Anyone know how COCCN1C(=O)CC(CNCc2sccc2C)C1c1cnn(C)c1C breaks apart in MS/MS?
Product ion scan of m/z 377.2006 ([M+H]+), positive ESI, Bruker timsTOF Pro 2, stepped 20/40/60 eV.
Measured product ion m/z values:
tall, over 30%: 111.0270 [C6H7S+]. medium, 5 to 30%: 135.0926 [C8H11N2+], 142.0868 [C7H12NO2+], 238.1555 [C12H20N3O2+]. short, up to 5%: 77.0394, 377.2012 [C19H29N4O2S+].
CCS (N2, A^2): 190.5
